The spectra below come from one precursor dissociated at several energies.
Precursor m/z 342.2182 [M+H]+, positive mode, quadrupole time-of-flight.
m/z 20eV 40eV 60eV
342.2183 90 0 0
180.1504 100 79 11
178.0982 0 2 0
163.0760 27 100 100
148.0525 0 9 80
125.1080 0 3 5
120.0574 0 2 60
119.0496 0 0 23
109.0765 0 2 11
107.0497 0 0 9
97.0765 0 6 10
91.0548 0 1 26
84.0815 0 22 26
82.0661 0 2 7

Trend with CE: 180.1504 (C10H18N3+) dominant early, 163.0760 (C10H11O2+) dominant late.
Question: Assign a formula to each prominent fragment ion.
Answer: 180.1504 C10H18N3+; 163.0760 C10H11O2+; 119.0496 C8H7O+; 109.0765 C6H9N2+; 91.0548 C7H7+; 84.0815 C5H10N+
Question: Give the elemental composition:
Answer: C20H27N3O2
Question: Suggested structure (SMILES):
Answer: CCn1cc(C2CCN(C(=O)c3ccc(C(C)C)cc3O)CC2)cn1
